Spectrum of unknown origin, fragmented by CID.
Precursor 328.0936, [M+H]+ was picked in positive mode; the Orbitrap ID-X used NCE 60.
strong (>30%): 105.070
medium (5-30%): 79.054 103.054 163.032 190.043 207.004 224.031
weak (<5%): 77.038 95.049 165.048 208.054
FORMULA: C17H17N3S2
SMILES: Nc1nc(SCCc2ccccc2)nc2sc3c(c12)CCC3
